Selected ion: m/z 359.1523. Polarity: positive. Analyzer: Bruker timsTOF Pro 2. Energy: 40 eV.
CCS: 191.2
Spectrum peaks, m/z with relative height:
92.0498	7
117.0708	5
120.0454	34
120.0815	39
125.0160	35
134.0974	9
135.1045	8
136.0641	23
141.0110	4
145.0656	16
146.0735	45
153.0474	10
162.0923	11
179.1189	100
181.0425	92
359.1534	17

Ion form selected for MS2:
[M+H]+
Empirical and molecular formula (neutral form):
C20H23ClN2O2
2D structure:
CC(C)C(C(=O)NC1CCCOc2cc(Cl)ccc21)c1cccnc1
